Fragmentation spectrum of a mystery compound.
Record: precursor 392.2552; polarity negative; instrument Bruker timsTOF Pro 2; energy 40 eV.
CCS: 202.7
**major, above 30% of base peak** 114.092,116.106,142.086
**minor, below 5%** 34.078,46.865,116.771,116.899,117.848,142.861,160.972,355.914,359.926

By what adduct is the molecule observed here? [M+HCOO]-
Which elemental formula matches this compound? C20H33N3O2
SMILES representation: CC(C)C(C)(CO)NC(=O)NCC1CCCN(Cc2ccccc2)C1
